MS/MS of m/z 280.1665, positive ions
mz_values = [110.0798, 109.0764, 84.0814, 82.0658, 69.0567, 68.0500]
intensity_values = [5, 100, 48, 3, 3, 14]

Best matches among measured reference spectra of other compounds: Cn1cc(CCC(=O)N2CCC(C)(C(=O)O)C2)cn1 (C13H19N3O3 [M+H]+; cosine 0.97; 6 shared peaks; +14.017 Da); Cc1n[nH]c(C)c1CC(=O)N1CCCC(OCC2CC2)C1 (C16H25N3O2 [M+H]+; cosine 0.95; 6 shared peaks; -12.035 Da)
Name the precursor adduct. [M+H]+
Formulas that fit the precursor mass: C13H26ClNO3 (-3.2 ppm), C14H21N3O3 (+3.3 ppm), C9H22ClN7O (+6.4 ppm), C14H24ClF2N (+9.6 ppm); 12 CHNOPSFCl formulas within 10 ppm
Empirical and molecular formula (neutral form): C14H21N3O3
Key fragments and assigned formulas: 109.0764 C6H9N2+; 84.0814 C5H10N+; 82.0658 C5H8N+; 68.0500 C4H6N+
Which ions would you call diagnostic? 84.0814 = tetrahydropyridinium (piperidine type)
Count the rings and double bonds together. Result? 6
Substructures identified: carboxylic acid, amide, piperidine, pyrazole
Canonical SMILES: Cc1n[nH]c(C)c1CC(=O)N1CCCCC1CC(=O)O
MS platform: Bruker timsTOF Pro 2
Which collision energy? 60 eV
CCS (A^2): 168.7
